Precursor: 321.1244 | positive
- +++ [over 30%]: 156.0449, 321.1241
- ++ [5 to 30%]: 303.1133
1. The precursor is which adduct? [M+H]+
2. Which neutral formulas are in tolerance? C12H22ClN4O2P (+0.7 ppm), C19H16N2O3 (+3.2 ppm), C19H19ClF2 (+8.7 ppm), C9H20N8OS2 (-9.5 ppm); 58 CHNOPSFCl formulas within 10 ppm
3. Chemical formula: C19H16N2O3
4. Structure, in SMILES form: O=C(Nc1ccc2c(c1)OCCCO2)c1cccc2cccnc12
5. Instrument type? Bruker timsTOF Pro 2
6. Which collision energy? 20 eV
7. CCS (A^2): 178.9
